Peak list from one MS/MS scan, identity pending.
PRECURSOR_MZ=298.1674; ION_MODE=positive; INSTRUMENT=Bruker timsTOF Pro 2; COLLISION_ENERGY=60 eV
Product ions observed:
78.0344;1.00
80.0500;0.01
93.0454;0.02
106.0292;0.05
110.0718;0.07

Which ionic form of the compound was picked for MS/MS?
[M+H]+
Give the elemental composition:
C16H19N5O
Structure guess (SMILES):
Cc1ccc(NC2CCN(C(=O)c3ccccn3)CC2)nn1
